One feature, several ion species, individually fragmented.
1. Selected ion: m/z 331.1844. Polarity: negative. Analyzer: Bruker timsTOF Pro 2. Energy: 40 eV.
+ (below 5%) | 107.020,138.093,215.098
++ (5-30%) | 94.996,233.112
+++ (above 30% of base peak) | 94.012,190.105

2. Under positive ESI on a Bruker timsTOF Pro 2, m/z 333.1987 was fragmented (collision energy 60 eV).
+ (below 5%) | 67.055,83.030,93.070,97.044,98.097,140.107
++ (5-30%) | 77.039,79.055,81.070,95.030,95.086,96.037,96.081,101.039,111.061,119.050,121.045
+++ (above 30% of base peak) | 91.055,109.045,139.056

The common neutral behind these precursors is 332.1917 from 331.1844 as [M-H]-, 332.1914 from 333.1987 as [M+H]+.
{"formula": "C16H26F2N2O3", "fragments": "from the [M-H]- precursor, 233.112 C10H15F2N2O2-; 190.105 C9H14F2NO-; 138.093 C8H12NO-; 94.012 C2H2F2NO-", "smiles": "NC(=O)CC1CCCN(C(=O)C(F)(F)C2(O)CCCCC2)CC1"}
